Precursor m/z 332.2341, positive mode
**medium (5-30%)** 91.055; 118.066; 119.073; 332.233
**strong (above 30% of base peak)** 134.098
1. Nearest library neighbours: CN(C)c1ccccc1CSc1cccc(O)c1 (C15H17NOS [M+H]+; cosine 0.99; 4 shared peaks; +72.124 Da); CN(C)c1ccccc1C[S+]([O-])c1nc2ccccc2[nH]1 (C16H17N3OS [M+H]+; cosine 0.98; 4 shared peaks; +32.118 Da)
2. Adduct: [M+H]+
3. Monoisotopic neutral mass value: 331.2260
4. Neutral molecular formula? C19H29N3O2
5. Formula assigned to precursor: C19H30N3O2+
6. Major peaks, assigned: 134.098 C9H12N+, 119.073 C8H9N+, 118.066 C8H8N+, 91.055 C7H7+
7. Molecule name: 2-{[(2S,4S)-4-methoxy-2-(pyrrolidine-1-carbonyl)pyrrolidin-1-yl]methyl}-N,N-dimethylaniline
8. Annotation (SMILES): COC1CC(C(=O)N2CCCC2)N(Cc2ccccc2N(C)C)C1
9. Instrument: Bruker timsTOF Pro 2
10. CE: stepped 20/40/60 eV
11. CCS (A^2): 176.9
